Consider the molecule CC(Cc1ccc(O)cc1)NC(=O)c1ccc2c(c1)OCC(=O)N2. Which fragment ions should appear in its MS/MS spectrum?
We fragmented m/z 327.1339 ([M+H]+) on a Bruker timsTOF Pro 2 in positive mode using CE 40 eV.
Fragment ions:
Strong [above 30% of base peak]	107.050 / 176.035
Medium [5-30%]	135.081 / 148.040 / 150.055
Weak [below 5%]	77.039
CCS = 178.6
